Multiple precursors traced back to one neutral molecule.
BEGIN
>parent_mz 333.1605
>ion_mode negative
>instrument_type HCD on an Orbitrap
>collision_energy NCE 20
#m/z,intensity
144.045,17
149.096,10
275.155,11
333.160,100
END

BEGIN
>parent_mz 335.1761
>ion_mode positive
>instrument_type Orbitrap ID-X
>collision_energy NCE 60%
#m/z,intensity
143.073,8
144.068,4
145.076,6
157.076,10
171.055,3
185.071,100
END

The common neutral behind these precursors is 334.1678 from 333.1605 as [M-H]-, 334.1688 from 335.1761 as [M+H]+.
Molecular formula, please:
C21H22N2O2
Annotate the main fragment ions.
from the [M-H]- precursor, 275.155 C19H19N2-; 149.096 C10H13O-
Q: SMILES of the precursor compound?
CC(C)(C)c1ccc(OCC(=O)Nc2cccc3ncccc23)cc1
Any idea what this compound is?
2-(4-tert-butylphenoxy)-N-(5-quinolinyl)acetamide
